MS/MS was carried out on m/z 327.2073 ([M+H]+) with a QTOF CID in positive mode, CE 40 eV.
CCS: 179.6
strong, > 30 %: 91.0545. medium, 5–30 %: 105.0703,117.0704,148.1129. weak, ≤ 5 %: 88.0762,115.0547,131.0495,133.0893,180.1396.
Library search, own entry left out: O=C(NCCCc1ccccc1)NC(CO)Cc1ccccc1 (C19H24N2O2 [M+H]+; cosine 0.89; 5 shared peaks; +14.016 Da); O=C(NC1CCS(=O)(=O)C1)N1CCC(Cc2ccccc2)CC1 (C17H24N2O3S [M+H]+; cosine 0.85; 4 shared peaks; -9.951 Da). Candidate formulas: C13H26N8S (-0.3 ppm), C14H32Cl2N4 (-1.2 ppm), C20H26N2O2 (+1.8 ppm), C14H31ClN2O4 (+8.5 ppm); 26 CHNOPSFCl formulas within 10 ppm. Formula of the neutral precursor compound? C20H26N2O2. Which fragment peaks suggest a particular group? 91.0545 = benzyl/tropylium. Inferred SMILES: COCC(Cc1ccccc1)N(C)C(=O)NCc1cccc(C)c1.
